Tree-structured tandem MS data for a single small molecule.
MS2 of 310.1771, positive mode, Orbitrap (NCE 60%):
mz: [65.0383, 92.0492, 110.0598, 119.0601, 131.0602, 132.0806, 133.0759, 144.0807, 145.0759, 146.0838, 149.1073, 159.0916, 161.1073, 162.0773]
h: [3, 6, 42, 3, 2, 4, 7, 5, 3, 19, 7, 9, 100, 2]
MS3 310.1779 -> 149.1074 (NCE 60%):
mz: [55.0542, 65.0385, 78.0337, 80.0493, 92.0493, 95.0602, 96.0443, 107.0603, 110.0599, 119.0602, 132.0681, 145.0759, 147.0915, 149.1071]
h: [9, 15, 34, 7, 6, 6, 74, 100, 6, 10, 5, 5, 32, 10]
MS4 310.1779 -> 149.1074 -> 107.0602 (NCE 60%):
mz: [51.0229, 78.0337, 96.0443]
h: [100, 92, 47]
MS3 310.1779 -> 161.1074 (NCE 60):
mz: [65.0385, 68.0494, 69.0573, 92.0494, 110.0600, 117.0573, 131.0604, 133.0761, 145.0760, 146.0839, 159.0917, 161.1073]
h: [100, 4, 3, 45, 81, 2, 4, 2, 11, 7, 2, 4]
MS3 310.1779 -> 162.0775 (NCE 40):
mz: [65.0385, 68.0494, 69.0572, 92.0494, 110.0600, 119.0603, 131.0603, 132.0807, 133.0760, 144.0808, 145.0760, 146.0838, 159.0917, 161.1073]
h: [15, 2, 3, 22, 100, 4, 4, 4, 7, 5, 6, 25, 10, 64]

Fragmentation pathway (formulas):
C16H20N7+ -(C7H7N5)-> C9H13N2+ -(C3H6)-> C6H7N2+
C16H20N7+ -(C6H7N5)-> C10H13N2+
C16H20N7+ -(C9H12N2)-> C7H8N5+
1. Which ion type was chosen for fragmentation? [M+H]+
2. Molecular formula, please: C16H19N7
3. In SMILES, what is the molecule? Cn1cnc2c(NCc3cccnc3N3CCCC3)ncnc21
